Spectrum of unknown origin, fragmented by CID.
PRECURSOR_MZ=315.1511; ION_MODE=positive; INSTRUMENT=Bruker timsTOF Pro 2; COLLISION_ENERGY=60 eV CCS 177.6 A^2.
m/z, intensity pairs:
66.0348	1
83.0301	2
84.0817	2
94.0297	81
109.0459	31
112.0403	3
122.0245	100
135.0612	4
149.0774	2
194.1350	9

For [M+H]+ the neutral molecule weighs 315.1511 - 1.0073 = 314.1438.
formula_candidates=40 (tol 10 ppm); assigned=C18H19FN2O2; error=+2.4 ppm; rdbe=10
Peak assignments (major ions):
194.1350 C12H17FN+, loss of C6H3NO2
135.0612 C9H8F+, loss of C9H12N2O2
122.0245 C6H4NO2+, loss of C12H16FN
109.0459 C7H6F+, loss of C11H14N2O2; fluorobenzyl
Which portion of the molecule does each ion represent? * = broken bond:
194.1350 *N1CCC(Cc2ccc(F)cc2)CC1
122.0245 *C(=O)c1ccc[nH]c1=O
109.0459 *Cc1ccc(F)cc1
Taken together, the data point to O=C(c1ccc[nH]c1=O)N1CCC(Cc2ccc(F)cc2)CC1 (C18H19FN2O2).
